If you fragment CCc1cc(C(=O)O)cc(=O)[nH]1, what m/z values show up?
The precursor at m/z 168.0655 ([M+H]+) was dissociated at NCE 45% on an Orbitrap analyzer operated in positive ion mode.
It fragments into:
msms <- data.frame(m_z = c(44.0129, 53.0383, 57.0332, 67.0539, 77.0382, 79.0539, 94.0649, 95.0489, 104.0492, 105.0333, 106.0650, 122.0599, 123.0438, 132.0443, 135.0314, 150.0549, 153.0420, 168.0656),
  rel_int = c(6, 4, 14, 23, 38, 100, 33, 45, 82, 19, 4, 22, 8, 16, 4, 7, 19, 26),
  assignment = c(NA, NA, NA, NA, NA, NA, "C6H8N+", NA, "C7H6N+", "C7H5O+", "C7H8N+", "C7H8NO+", NA, "C8H6NO+", "C7H5NO2+", "C8H8NO2+", "C7H7NO3+", "C8H10NO3+"))
